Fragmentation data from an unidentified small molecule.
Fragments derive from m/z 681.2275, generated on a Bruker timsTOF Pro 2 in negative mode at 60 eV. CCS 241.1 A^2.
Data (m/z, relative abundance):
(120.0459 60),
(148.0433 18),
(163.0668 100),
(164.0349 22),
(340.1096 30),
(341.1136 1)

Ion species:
[2M-H]-
Molecular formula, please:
C18H16FN3O3
Any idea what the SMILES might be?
Cn1c(CCNC(=O)c2cccc(C(=O)O)c2)nc2c(F)cccc21
